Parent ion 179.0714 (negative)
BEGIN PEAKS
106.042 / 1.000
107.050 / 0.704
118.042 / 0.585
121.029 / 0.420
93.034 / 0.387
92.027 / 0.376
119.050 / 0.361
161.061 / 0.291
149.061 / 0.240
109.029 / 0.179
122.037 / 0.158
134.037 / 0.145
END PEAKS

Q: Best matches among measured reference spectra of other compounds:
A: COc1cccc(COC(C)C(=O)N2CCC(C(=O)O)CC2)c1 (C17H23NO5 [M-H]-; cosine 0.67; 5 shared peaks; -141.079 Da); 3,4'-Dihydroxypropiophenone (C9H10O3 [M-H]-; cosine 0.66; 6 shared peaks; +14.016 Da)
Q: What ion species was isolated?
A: [M-H]-
Q: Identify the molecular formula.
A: C10H12O3
Q: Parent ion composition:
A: C10H11O3-
Q: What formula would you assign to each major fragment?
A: 118.042 C8H6O-; 107.050 C7H7O-; 106.042 C7H6O-
Q: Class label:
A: Organic oxygen compounds > Organooxygen compounds > Carbonyl compounds
Q: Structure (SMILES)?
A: CC(=O)c1ccc(O)c(CCO)c1
Q: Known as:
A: 1-[4-hydroxy-3-(2-hydroxyethyl)phenyl]ethan-1-one
Q: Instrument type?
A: Orbitrap ID-X
Q: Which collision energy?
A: 60% (normalized)
